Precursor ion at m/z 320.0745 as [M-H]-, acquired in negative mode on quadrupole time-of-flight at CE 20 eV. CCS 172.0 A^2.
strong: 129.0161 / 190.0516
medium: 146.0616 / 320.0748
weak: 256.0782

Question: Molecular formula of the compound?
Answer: C16H13F2NO4
Question: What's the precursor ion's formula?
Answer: C16H12F2NO4-
Question: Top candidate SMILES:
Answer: O=C(O)c1cccc(C(=O)NCCOc2ccc(F)cc2F)c1
Question: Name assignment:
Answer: 3-{[2-(2,4-difluorophenoxy)ethyl]carbamoyl}benzoic acid
